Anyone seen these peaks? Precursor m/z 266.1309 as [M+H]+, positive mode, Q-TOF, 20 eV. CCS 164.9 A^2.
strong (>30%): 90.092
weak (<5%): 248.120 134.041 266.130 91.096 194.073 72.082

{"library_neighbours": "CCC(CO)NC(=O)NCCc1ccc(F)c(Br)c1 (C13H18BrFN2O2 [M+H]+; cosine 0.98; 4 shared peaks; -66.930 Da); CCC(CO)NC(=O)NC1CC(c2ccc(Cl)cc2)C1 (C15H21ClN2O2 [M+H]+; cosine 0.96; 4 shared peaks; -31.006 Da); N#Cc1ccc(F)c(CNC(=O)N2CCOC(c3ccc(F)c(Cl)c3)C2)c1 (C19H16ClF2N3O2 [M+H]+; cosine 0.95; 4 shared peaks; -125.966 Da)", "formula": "C13H16FN3O2", "smiles": "C(=O)(NCc1cc(C#N)ccc1F)NC(CC)CO"}
